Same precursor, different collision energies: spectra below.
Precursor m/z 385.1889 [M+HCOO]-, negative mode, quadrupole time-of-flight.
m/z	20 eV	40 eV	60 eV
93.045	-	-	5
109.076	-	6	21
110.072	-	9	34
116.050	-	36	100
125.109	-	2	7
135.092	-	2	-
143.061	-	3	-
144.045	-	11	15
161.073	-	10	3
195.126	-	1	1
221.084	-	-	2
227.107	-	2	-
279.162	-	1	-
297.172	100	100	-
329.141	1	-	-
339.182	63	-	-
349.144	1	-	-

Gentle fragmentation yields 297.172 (C17H21N4O-) as the main ion, while stronger fragmentation makes 116.050 (C8H6N-) the main ion.
Q: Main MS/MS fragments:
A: 339.182 C19H23N4O2-, 297.172 C17H21N4O-, 161.073 C9H9N2O-, 144.045 C9H6NO-, 116.050 C8H6N-, 110.072 C5H8N3-, 109.076 C6H9N2-
Q: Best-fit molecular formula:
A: C19H24N4O2
Q: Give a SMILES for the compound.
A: CC(=O)N1c2ccccc2CC1C(=O)NC(C)c1cnn(C(C)C)c1
